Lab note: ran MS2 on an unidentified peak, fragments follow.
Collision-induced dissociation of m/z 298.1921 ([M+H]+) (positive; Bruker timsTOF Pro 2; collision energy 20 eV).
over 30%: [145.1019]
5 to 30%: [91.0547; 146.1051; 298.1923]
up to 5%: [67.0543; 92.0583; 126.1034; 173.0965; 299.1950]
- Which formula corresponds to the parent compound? C18H23N3O
- Give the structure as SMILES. CCc1n[nH]c(NC(=O)C2(Cc3ccccc3)CCC2)c1C
- Compound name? 1-benzyl-N-(3-ethyl-4-methyl-1H-pyrazol-5-yl)cyclobutane-1-carboxamide
